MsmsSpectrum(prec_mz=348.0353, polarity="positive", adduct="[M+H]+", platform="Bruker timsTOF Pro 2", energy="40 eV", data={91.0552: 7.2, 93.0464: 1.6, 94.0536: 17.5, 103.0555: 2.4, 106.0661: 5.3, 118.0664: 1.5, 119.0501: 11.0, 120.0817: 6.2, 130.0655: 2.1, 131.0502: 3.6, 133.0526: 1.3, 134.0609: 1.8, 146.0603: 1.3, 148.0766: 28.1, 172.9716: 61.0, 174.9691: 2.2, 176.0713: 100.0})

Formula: C15H14BrN3O2
Give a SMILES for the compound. c1cc2c(cc1C(C)Nc1cncc(Br)c1)NC(=O)CO2
